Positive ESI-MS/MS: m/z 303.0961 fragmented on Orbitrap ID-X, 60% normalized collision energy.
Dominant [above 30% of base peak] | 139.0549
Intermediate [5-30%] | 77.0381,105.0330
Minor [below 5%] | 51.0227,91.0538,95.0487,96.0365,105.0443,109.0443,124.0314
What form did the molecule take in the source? [M+H]+
Predicted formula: C16H15FN2OS
Assigned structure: c12ccccc1n(C)c(SCc1ccc(OC)c(F)c1)n2
